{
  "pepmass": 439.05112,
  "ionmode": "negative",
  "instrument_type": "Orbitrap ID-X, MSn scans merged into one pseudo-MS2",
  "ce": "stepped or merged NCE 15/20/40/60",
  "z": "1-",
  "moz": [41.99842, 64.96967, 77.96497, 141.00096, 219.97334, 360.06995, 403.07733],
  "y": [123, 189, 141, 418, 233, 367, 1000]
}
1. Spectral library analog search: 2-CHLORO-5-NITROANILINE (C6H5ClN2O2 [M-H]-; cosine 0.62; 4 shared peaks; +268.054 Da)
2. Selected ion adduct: [M+Cl]-
3. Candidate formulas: C12H22FN2O8PS (-0.3 ppm), C14H20N4O6S2 (-1.8 ppm), C15H26Cl2O6S (-2.5 ppm), C14H17F5N2O4S (-3.0 ppm), C30H12O2 (-5.0 ppm); 119 CHNOPSFCl formulas within 5 ppm
4. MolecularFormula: C14H20N4O6S2
5. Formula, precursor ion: C14H20ClN4O6S2-
6. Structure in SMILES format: COC(=O)c1csc(S(=O)(=O)N2CCN(C(C)C(=O)NC(N)=O)CC2)c1
